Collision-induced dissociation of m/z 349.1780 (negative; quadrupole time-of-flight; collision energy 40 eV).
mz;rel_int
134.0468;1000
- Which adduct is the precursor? [M-H]-
- Neutral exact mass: 350.1855
- Possible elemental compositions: C19H22N6O (-0.7 ppm), C19H30N2S2 (+0.7 ppm), C24H24F2 (+1.9 ppm), C13H26F4N2O4 (+6.9 ppm), C21H28F2S (-7.7 ppm); 40 CHNOPSFCl formulas within 10 ppm
- MolecularFormula: C19H22N6O
- Any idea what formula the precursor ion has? C19H21N6O-
- Note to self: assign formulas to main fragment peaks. 134.0468 C5H4N5-
- Do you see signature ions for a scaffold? 134.0468 = deprotonated adenine
- Top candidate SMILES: CC(C(=O)Nc1ccc2c(c1)CCCCC2)n1cnc2c(N)ncnc21
